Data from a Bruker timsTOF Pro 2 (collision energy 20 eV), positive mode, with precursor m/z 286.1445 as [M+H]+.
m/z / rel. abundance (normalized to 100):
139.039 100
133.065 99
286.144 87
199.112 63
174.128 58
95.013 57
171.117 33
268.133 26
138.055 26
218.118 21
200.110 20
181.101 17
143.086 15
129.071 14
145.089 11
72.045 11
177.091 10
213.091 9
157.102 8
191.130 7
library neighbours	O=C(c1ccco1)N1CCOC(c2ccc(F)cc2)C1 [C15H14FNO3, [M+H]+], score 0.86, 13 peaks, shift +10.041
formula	C17H19NO3
fragments	268.133 C17H18NO2+; 174.128 C12H16N+; 139.039 C7H7O3+; 133.065 C9H9O+; 95.013 C5H3O2+
smiles	CCc1ccc(C2CN(C(=O)c3ccco3)CCO2)cc1
name	2-(4-ethylphenyl)-4-(furan-2-carbonyl)morpholine
